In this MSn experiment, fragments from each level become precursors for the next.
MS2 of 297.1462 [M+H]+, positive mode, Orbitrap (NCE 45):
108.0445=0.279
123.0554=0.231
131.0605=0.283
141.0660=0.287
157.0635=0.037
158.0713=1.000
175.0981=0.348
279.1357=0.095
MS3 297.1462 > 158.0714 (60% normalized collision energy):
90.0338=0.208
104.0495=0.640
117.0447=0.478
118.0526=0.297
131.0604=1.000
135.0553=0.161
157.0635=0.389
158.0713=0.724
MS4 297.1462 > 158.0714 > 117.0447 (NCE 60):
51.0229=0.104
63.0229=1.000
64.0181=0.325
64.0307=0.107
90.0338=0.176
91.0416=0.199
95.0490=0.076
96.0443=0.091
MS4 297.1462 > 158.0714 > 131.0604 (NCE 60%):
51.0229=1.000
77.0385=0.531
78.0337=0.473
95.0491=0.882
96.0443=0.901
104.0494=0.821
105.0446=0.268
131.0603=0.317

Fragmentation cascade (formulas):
C15H17N6O+ -(C6H9N3O)-> C9H8N3+ -(C2H3N)-> C7H5N2+
C15H17N6O+ -(C6H9N3O)-> C9H8N3+ -(CHN)-> C8H7N2+
- Formula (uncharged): C15H16N6O
- Any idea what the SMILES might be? CCc1cc(C(=O)NCc2cccnc2-n2ccnc2)n[nH]1
